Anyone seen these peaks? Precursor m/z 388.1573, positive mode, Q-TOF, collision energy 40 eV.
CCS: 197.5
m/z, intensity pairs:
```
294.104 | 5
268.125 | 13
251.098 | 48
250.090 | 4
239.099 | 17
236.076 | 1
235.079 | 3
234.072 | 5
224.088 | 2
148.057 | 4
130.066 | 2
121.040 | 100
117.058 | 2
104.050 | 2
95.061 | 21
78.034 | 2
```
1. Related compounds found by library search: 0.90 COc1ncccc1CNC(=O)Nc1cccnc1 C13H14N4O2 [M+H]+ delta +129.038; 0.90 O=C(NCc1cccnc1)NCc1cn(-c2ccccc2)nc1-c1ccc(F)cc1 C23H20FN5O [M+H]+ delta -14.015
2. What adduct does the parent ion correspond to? [M+H]+
3. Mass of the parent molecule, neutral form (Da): 387.1495
4. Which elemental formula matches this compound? C22H18FN5O
5. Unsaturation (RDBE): 16
6. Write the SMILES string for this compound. O=C(NCc1cn(-c2ccccc2)nc1-c1ccc(F)cc1)Nc1cccnc1
